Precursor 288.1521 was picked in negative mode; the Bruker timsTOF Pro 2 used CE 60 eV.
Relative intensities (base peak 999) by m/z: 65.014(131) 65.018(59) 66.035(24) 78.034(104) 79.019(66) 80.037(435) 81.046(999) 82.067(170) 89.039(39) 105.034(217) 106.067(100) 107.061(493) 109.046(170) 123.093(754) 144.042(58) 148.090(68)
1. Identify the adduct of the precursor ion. [M-H]-
2. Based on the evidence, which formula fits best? C16H20FN3O
3. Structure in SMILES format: c1c(CC(C)C)n[nH]c1C(=O)NCCc1ccc(F)cc1
4. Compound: N-[2-(4-fluorophenyl)ethyl]-3-(2-methylpropyl)-1H-pyrazole-5-carboxamide
